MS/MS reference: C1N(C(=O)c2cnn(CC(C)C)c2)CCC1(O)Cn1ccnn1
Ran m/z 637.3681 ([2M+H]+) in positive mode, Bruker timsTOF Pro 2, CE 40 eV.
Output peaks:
MZ|I
82.065|0.08
95.024|0.03
151.087|0.99
195.087|0.07
291.182|0.05
319.188|1.00
Collision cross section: 257.1
